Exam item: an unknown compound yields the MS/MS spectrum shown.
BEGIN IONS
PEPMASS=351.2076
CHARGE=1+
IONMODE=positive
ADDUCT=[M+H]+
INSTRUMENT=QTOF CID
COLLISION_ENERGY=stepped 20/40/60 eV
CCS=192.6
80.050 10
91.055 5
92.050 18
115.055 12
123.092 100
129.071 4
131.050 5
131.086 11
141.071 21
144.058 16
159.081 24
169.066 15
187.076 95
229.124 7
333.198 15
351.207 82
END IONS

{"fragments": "187.076 C12H11O2+, 159.081 C11H11O+, 123.092 C7H11N2+", "formula": "C22H26N2O2", "groups": "amide, benzene ring, pyridine", "smiles": "CC(C)c1ccc2c(c1)C1(CCO2)CC1C(=O)N(C)Cc1ccccn1"}
